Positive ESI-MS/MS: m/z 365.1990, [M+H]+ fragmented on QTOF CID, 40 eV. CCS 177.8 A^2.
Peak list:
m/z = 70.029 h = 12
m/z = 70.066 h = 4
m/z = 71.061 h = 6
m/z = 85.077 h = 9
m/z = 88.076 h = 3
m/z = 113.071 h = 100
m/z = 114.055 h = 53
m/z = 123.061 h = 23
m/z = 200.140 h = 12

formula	C18H25FN4O3
precursor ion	C18H26FN4O3+
fragments	200.140 C9H18N3O2+, 123.061 C8H8F+, 114.055 C5H8NO2+, 113.071 C5H9N2O+, 85.077 C4H9N2+, 71.061 C3H7N2+, 70.066 C4H8N+, 70.029 C3H4NO+
rdbe	8
groups	urea; benzene ring; piperazine; morpholine; aryl fluoride
smiles	Cc1ccc(CNC(=O)N2CCN(C(=O)N3CCOCC3)CC2)cc1F
name	N-[(3-fluoro-4-methylphenyl)methyl]-4-(morpholine-4-carbonyl)piperazine-1-carboxamide
